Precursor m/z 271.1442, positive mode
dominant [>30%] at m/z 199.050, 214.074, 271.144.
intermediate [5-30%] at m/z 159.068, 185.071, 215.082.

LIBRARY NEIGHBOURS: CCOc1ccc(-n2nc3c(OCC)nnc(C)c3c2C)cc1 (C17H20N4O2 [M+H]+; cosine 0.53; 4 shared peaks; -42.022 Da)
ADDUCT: [M+H]+
NEUTRAL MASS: 270.1368
CANDIDATE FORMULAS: C16H18N2O2 (+0.4 ppm), C9H18N8S (-2.2 ppm), C13H22ClF3 (+2.6 ppm), C8H22N4O4S (+2.8 ppm), C11H21F3N2S (-3.1 ppm); 10 CHNOPSFCl formulas within 5 ppm
FORMULA: C16H18N2O2
CLASS: Organoheterocyclic compounds > Quinolines and derivatives > Pyrroloquinolines
NP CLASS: Alkaloids > Anthranilic acid alkaloids > Acridone alkaloids
GROUPS: lactam; benzene ring; pyridine
SMILES: CCC(C)C1NC(=O)c2c1n(C)c1ccccc1c2=O
NAME: Quinolactacin A
INSTRUMENT: Orbitrap ID-X
COLLISION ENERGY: merged NCE 20/45/60
